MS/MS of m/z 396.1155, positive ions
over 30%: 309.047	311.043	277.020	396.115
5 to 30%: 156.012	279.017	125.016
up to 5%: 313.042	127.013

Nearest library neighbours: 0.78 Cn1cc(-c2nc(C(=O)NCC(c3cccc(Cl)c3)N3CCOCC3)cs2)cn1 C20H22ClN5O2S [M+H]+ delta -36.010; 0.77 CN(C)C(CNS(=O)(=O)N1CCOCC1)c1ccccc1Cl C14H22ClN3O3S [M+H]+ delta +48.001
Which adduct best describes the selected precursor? [M+H]+
Suggest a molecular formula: C18H22ClN3O3S
Write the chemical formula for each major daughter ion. 309.047 C14H14ClN2O2S+, 277.020 C13H10ClN2OS+, 156.012 C6H6NO2S+
Structural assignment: O1CCN(C(CNC(=O)c2scnc2COC)c2ccc(Cl)cc2)CC1
Compound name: N-[2-(4-chlorophenyl)-2-(morpholin-4-yl)ethyl]-4-(methoxymethyl)-1,3-thiazole-5-carboxamide
Which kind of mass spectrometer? Bruker timsTOF Pro 2
Which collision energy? 20 eV
Collision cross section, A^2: 192.1
